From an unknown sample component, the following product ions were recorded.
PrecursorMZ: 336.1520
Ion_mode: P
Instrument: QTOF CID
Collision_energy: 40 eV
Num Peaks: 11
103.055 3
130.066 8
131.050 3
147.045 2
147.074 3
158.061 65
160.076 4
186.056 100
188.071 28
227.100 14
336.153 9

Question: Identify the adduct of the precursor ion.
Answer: [M+H]+
Question: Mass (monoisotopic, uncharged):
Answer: 335.1445
Question: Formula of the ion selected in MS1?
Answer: C17H20F2N3O2+
Question: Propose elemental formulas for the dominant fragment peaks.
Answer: 188.071 C11H10NO2+; 186.056 C11H8NO2+
Question: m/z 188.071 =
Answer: C11H10NO2+
Question: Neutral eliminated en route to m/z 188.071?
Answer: C6H10F2N2
Question: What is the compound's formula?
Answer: C17H19F2N3O2
Question: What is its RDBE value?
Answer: 9
Question: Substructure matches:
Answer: amide, tertiary amine, pyridine, piperazine, furan
Question: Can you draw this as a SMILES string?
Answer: Cc1nc(-c2ccco2)ccc1C(=O)N1CCN(CC(F)F)CC1
